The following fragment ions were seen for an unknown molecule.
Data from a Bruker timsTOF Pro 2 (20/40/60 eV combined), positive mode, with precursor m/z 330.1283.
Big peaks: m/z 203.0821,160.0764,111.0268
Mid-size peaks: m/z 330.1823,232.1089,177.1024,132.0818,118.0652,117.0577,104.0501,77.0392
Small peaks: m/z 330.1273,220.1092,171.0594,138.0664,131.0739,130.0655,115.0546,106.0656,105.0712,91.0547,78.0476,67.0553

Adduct [M+H]+ -> M = 330.1283 - 1.0073 = 329.1210 Da
Within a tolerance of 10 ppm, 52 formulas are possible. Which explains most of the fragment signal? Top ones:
C10H19N9S2 +1.6 ppm, 100%
C17H19N3O2S +3.7 ppm, 100%
C12H20ClN7S +6.3 ppm, 100%
C14H17F2N3O4 +7.0 ppm, 100%
Fragment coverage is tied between C17H19N3O2S and C10H19N9S2; the assignment is C17H19N3O2S (+3.7 ppm, RDBE 10).
So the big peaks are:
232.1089 C12H14N3O2+, loss of C5H6S
203.0821 C11H11N2O2+, loss of C6H9NS
160.0764 C10H10NO+, loss of C7H10N2OS
132.0818 C9H10N+, loss of C8H10N2O2S
111.0268 C6H7S+, loss of C11H13N3O2
Spectrum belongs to 3-[(5-methylthiophen-2-yl)methyl]-1-(5-oxo-1-phenylpyrrolidin-3-yl)urea (C17H19N3O2S); structure given as c1cccc(N2CC(NC(=O)NCc3ccc(C)s3)CC2=O)c1.
